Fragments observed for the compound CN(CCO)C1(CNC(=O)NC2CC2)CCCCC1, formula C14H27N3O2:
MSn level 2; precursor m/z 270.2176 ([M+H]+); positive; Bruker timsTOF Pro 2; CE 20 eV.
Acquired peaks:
[195.1498,1000]
[270.2183,457]
[112.1130,108]
[76.0769,82]
[213.1602,26]
CCS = 162.9
